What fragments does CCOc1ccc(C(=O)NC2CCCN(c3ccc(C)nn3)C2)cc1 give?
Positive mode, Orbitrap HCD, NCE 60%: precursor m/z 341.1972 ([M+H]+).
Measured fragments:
Product m/z	Relative	Annotation
70.065	48	C4H8N+
111.044	63
121.028	1000	C7H5O2+
122.071	65	C6H8N3+
124.086	36	C6H10N3+
148.087	41	C8H10N3+
149.059	252	C9H9O2+
176.118	70	C10H14N3+
